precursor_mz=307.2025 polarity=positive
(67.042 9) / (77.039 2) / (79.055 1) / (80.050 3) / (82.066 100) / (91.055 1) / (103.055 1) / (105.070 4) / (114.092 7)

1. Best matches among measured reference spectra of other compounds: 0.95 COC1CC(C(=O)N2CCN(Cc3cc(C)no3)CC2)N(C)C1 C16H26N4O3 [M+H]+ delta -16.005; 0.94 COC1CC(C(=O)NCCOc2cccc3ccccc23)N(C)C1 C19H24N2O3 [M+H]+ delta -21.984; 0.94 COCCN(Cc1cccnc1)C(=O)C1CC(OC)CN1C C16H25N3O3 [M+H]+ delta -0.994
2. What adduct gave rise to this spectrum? [M+H]+
3. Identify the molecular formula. C17H26N2O3
4. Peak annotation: 114.092 C6H12NO+, 105.070 C8H9+, 82.066 C5H8N+, 80.050 C5H6N+, 67.042 C4H5N+
5. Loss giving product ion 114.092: C11H15NO2
6. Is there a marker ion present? 77.039 = phenyl
7. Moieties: amide; methoxy; tertiary amine; benzene ring; pyrrolidine
8. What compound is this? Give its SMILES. CCOCc1ccccc1CNC(=O)C1CC(OC)CN1C
9. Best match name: (2S,4S)-N-{[2-(ethoxymethyl)phenyl]methyl}-4-methoxy-1-methylpyrrolidine-2-carboxamide
10. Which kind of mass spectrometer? Bruker timsTOF Pro 2
11. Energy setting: 60 eV
12. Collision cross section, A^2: 170.8
